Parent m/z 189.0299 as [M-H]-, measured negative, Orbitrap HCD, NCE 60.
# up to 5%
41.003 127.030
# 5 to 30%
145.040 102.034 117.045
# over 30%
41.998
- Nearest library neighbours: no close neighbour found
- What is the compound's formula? C9H6N2O3
- Parent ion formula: C9H5N2O3-
- Exercise: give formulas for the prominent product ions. 145.040 C8H5N2O-, 117.045 C7H5N2-, 41.998 CNO-
- What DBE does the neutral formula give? 8
- Can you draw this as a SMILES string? O=C(O)c1n[nH]c(=O)c2ccccc12
